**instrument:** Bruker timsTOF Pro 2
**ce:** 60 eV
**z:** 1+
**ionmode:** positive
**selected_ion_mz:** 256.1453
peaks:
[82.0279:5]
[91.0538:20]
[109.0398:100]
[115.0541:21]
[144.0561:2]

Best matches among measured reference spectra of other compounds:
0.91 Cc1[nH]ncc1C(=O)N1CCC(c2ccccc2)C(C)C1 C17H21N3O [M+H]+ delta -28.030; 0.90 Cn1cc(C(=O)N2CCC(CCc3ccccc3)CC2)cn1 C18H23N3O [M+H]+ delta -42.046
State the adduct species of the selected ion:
[M+H-CH3OH]+
Formulas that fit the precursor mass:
C16H21N3O2 (+3.0 ppm), C11H22ClN7 (+6.0 ppm), C11H19F2N7 (-9.6 ppm); 15 CHNOPSFCl formulas within 10 ppm
Predicted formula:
C16H21N3O2
Write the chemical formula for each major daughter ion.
115.0541 C9H7+; 109.0398 C5H5N2O+; 91.0538 C7H7+
Resolved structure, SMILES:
COCC(Cc1ccccc1)N(C)C(=O)c1cnn(C)c1
Which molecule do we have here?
N-(1-methoxy-3-phenylpropan-2-yl)-N,1-dimethyl-1H-pyrazole-4-carboxamide
